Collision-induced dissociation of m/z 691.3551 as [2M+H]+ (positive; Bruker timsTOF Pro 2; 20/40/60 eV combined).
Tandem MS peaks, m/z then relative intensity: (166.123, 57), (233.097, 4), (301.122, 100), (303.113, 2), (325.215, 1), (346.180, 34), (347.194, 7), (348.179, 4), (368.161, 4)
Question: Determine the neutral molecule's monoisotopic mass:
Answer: 345.1722
Question: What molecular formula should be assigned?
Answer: C15H27N3O4S
Question: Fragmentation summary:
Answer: 346.180 C15H28N3O4S+; 166.123 C10H16NO+
Question: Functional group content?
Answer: amide; sulfonamide; piperazine
Question: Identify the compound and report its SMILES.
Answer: CN(C)S(=O)(=O)CCC(=O)N1CCN(C(=O)C2CC2)CC1(C)C
